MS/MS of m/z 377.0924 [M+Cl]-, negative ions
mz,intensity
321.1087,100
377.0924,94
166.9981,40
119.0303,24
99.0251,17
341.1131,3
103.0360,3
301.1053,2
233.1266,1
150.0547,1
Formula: C13H21F3N2O3S
Neutral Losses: ClH (hydrogen chloride) to 341.1131
Smiles: CCN(CCNC(=O)C1CS(=O)(=O)CC1C(F)(F)F)C1CC1
Instrument: Bruker timsTOF Pro 2
Collision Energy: 20/40/60 eV combined
Ccs: 178.0
